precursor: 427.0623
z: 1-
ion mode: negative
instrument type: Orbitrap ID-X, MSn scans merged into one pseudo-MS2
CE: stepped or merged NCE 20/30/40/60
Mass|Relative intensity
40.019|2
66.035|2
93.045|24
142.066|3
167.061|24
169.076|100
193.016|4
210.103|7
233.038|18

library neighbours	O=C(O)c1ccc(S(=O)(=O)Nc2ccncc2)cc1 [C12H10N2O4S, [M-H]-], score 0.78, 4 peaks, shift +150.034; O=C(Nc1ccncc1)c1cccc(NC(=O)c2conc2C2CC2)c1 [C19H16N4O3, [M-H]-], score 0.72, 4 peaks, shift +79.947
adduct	[M-H]-
formula	C20H17ClN4O3S
class	Organic nitrogen compounds > Organonitrogen compounds > Amines
groups	amide, aniline nitrogen, sulfonamide, benzene ring, pyridine, aryl chloride
smiles	O=C(CN1CN(c2ccccc2)c2ncccc2S1(=O)=O)Nc1ccccc1Cl
